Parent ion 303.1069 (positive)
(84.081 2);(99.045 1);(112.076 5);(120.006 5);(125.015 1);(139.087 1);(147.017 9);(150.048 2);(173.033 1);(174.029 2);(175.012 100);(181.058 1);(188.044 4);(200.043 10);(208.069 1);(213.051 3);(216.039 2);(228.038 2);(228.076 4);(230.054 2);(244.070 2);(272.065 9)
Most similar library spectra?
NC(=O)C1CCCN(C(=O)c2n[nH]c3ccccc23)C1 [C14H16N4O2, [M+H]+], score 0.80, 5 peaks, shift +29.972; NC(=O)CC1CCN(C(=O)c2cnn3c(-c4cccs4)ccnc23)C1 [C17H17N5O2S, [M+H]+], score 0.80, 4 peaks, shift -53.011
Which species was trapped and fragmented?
[M+H]+
Molecular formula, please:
C12H13F3N4O2
Label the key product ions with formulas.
272.065 C11H9F3N3O2+, 200.043 C8H5F3N3+, 188.044 C7H5F3N3+, 175.012 C6H2F3N2O+, 147.017 C5H2F3N2+, 112.076 C6H10NO+
What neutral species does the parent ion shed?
CH5N (methylamine) to 272.065
Any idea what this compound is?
N-(1-methyl-6-oxopiperidin-3-yl)-2-(trifluoromethyl)pyrimidine-5-carboxamide
Compound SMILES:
CN1CC(NC(=O)c2cnc(C(F)(F)F)nc2)CCC1=O
MS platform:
Bruker timsTOF Pro 2
Collision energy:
40 eV
Collision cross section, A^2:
171.8
